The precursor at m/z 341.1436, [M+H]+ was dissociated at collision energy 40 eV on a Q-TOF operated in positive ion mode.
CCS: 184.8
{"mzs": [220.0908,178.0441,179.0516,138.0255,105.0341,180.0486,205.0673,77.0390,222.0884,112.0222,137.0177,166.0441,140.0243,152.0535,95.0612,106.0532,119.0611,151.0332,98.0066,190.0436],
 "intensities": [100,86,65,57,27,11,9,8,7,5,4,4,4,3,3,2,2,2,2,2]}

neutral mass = 340.1358
formula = C18H20N4OS
fragments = 220.0908 C11H14N3S+; 178.0441 C8H8N3S+; 166.0441 C7H8N3S+; 105.0341 C7H5O+; 77.0390 C6H5+
groups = amide; benzene ring; pyrazole; thiazole
name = N-{1-[4-(1-methyl-1H-pyrazol-4-yl)-1,3-thiazol-2-yl]butyl}benzamide
smiles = CCCC(NC(=O)c1ccccc1)c1nc(-c2cnn(C)c2)cs1
